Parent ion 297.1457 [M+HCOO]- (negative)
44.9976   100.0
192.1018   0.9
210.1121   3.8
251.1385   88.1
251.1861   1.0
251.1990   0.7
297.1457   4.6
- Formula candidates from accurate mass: C13H20N2O3 (+0.4 ppm), C11H22F2N2S (+1.3 ppm), C8H21ClN6O (+3.8 ppm), C10H21FN2O4 (-4.1 ppm), C7H21N6O2P (+4.5 ppm)
- Provide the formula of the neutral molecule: C13H20N2O3
- Which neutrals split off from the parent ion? CH2O2 (formic acid from the adduct) to 251.1385
- Give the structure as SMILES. Cc1noc(C)c1CC(=O)NC1(CO)CCCC1
- MS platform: Orbitrap ID-X
- Energy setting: 15% (normalized)
